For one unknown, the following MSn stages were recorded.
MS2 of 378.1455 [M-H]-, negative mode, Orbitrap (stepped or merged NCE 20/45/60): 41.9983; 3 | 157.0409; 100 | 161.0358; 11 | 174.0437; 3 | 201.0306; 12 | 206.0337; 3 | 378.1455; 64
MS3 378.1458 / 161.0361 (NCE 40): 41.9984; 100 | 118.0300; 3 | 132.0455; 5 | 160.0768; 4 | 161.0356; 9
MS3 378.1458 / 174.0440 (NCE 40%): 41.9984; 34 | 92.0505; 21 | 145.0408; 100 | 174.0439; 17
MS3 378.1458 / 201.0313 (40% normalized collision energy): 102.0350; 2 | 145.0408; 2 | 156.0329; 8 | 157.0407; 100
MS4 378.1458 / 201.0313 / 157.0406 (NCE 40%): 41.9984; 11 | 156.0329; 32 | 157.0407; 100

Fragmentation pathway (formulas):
C21H20N3O4-, minus C13H15NO2 gives C8H5N2O2-
C21H20N3O4-, minus C12H14NO2 gives C9H6N2O2-
C21H20N3O4-, minus C11H15NO gives C10H5N2O3-, minus CO2 gives C9H5N2O-
FORMULA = C21H21N3O4
SMILES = c1cccc2[nH]c(=O)n(CC(=O)N3CCCC3c3ccc(OC)cc3)c(=O)c12
